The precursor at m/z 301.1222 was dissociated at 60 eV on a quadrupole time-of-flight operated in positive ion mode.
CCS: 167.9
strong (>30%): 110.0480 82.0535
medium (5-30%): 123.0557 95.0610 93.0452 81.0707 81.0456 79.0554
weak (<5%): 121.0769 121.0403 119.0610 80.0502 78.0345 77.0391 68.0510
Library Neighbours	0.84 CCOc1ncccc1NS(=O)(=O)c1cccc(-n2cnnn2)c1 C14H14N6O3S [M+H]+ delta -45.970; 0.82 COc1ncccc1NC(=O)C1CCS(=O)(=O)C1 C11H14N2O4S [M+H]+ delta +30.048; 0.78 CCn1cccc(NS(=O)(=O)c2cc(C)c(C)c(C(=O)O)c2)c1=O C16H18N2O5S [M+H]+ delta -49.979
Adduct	[M+H]+
Formula	C13H20N2O4S
Fragments	123.0557 C6H7N2O+, 110.0480 C5H6N2O+, 93.0452 C5H5N2+, 82.0535 C4H6N2+, 81.0456 C4H5N2+
Smiles	CCOc1ncccc1NS(=O)(=O)CC1CCCCO1
Name	N-(2-ethoxypyridin-3-yl)-1-(oxan-2-yl)methanesulfonamide
